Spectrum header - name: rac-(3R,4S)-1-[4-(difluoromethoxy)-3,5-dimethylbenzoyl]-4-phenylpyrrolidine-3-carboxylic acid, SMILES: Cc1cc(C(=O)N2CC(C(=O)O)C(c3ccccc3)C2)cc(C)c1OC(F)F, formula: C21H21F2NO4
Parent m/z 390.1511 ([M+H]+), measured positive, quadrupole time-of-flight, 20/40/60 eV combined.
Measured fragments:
         M/Z       I(rel)   Annotation
--------------------------------------
     199.057          999   C10H9F2O2+
     149.060          424      C9H9O2+
     390.152          263 C21H22F2NO4+
     123.061          110       C8H8F+
     103.055           48        C8H7+
      77.039           47
     121.065           44       C8H9O+
     372.141           32 C21H20F2NO3+
      91.055           25        C7H7+
     174.092           24    C11H12NO+
CCS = 193.9
